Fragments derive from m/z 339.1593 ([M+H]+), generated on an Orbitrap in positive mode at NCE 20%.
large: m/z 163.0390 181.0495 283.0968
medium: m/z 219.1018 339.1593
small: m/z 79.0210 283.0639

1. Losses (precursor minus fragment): C4H8 (butene) to 283.0968
2. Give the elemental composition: C21H22O4
3. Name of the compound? 4-Hydroxyderricin
4. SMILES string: COc1ccc(C(=O)C=Cc2ccc(O)cc2)c(O)c1CC=C(C)C
